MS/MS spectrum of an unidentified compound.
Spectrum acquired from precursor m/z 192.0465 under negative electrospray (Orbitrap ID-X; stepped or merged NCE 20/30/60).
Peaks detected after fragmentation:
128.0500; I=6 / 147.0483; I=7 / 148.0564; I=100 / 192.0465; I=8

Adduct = [M-H]-
Formula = C10H8FNO2
Smiles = Cc1cc(F)cc2[nH]c(C(=O)O)cc12
